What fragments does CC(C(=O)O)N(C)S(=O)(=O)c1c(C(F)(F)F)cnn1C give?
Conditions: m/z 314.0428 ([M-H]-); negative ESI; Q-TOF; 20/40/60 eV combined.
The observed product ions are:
(82.009 3%),(102.015 44%),(106.998 4%),(122.022 100%),(149.033 86%) C5H4F3N2-,(212.995 25%) C5H4F3N2O2S-,(242.022 98%) C6H7F3N3O2S-,(314.043 14%) C9H11F3N3O4S-
CCS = 166.6
